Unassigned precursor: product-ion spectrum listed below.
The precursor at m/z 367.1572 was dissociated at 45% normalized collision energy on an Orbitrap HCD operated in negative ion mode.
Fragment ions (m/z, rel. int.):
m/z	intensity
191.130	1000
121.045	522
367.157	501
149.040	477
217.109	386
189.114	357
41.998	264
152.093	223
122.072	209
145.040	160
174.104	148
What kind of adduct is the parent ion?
[M-H]-
Q: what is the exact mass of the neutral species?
368.1649
Determine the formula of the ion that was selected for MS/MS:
C20H20FN4O2-
What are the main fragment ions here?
217.109 C11H13N4O-, 191.130 C10H15N4-, 121.045 C8H6F-
The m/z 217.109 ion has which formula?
C11H13N4O-
Loss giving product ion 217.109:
C9H7FO
Fingerprint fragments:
41.998 = cyanate
Formula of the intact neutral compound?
C20H21FN4O2
Sum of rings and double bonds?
12
Structural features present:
amide; benzene ring; piperidine; furan; aryl fluoride
In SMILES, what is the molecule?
Cc1c(C(=O)N2CCCC(c3n[nH]c(C4CC4)n3)C2)oc2ccc(F)cc12
